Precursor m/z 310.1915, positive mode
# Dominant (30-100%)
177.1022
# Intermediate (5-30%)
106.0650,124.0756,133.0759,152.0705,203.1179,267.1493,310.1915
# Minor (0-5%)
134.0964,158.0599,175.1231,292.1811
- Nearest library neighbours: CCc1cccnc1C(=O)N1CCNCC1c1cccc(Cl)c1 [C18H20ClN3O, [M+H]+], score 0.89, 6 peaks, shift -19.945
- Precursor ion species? [M+H]+
- Molecular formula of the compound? C19H23N3O
- Formula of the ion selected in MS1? C19H24N3O+
- Write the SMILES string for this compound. c1cnc(C(=O)N2CCN(c3cccc(C)c3)CC2)c(CC)c1
- Instrument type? Orbitrap ID-X
- CE: NCE 30%
